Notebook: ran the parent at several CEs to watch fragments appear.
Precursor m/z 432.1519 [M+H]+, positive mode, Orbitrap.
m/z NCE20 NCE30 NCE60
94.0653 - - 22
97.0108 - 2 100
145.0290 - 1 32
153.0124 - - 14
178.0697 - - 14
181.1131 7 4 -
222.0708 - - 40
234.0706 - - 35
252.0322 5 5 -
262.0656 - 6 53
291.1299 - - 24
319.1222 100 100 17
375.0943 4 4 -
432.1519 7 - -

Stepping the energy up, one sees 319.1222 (C15H19N4O2S+) lose its lead to 97.0108 (C5H5S+).
Formula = C20H25N5O2S2
Smiles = O=C(CSc1ccc(N2CCCC(C(=O)NC3CC3)C2)nn1)NCc1cccs1
Name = N-CYCLOPROPYL-1-{6-[({[(THIOPHEN-2-YL)METHYL]CARBAMOYL}METHYL)SULFANYL]PYRIDAZIN-3-YL}PIPERIDINE-3-CARBOXAMIDE
